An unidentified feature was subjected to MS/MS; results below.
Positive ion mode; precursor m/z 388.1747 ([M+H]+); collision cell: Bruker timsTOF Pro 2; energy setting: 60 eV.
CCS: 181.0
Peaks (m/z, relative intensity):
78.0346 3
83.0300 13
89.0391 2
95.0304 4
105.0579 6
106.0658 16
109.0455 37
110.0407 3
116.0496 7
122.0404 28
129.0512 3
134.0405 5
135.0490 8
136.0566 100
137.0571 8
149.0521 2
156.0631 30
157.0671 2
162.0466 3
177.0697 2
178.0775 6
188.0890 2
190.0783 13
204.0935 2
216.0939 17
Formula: C20H20F3N5
Smiles: CC(NC1CCc2nnc(-c3ccc(F)cc3)n2C1)c1ccc(C(F)F)nc1
